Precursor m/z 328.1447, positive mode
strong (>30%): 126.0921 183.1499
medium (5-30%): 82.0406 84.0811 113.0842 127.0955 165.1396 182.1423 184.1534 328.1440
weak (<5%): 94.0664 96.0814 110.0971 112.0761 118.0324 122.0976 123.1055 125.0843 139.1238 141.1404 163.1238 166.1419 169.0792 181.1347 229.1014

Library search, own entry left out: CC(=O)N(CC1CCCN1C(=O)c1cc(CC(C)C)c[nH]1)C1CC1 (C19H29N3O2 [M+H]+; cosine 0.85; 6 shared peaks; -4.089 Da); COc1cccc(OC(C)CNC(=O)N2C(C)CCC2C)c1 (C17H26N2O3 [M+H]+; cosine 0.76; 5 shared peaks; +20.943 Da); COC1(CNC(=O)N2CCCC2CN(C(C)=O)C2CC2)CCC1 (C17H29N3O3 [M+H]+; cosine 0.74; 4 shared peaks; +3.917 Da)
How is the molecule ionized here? [M+H]+
Enter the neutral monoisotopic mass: 327.1365
Candidate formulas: C13H19ClFN7 (-0.1 ppm), C13H21N5O3S (+2.8 ppm), C9H20F2N7O2P (-3.0 ppm); 41 CHNOPSFCl formulas within 10 ppm
Molecular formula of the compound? C13H21N5O3S
Annotate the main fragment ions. 229.1014 C10H17N2O2S+, 183.1499 C10H19N2O+, 165.1396 C10H17N2+, 163.1238 C10H15N2+, 126.0921 C7H12NO+, 123.1055 C8H13N+, 84.0811 C5H10N+, 82.0406 C3H4N3+
Structure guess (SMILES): O=S(=O)(c1cnnn1C)N1CCCC1CN(C(C)=O)C1CC1
Instrument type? Bruker timsTOF Pro 2
Which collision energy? stepped 20/40/60 eV
Collision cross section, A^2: 168.8
